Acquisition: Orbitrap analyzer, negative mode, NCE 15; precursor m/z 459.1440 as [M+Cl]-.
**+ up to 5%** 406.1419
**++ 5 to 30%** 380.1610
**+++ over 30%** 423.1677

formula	C22H24N4O5
precursor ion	C22H24ClN4O5-
smiles	COc1ccc(C2C(C(=O)Nc3cccc(C(=O)NC(N)=O)c3)CCC(=O)N2C)cc1
